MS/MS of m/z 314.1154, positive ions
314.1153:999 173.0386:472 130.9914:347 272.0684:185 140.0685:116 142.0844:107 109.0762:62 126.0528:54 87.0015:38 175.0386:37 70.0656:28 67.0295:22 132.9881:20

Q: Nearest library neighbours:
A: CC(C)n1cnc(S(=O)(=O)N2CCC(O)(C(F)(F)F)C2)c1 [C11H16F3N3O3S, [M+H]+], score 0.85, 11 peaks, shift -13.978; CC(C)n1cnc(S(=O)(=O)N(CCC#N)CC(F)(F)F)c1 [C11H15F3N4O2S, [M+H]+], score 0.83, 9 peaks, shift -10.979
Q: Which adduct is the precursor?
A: [M+H]+
Q: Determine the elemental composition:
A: C11H18F3N3O2S
Q: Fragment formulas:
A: 272.0684 C8H13F3N3O2S+; 173.0386 C6H9N2O2S+; 130.9914 C3H3N2O2S+
Q: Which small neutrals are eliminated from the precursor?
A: C3H6 (propene) to 272.0684
Q: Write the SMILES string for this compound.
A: CCN(CCC(F)(F)F)S(=O)(=O)c1cn(C(C)C)cn1
Q: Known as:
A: N-ethyl-1-(propan-2-yl)-N-(3,3,3-trifluoropropyl)-1H-imidazole-4-sulfonamide
Q: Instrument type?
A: Bruker timsTOF Pro 2
Q: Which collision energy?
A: stepped 20/40/60 eV
Q: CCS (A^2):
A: 162.3
